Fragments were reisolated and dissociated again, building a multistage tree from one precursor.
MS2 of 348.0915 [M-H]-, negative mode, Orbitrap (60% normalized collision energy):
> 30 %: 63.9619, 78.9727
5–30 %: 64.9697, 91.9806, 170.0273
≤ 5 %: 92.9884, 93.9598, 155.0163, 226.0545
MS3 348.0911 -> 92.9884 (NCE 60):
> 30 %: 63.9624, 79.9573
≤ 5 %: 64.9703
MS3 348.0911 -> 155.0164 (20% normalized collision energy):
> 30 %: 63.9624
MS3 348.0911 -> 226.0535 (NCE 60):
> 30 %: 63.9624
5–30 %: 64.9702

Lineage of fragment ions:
C17H18NO5S- -(C16H15O3)-> CH3NO2S-
C17H18NO5S- -(C10H11NO3)-> C7H7O2S-
C17H18NO5S- -(C7H6O2)-> C10H12NO3S-
FORMULA	C17H19NO5S
SMILES	CC(O)(CNS(=O)(=O)Cc1ccccc1)c1ccc2c(c1)OCO2
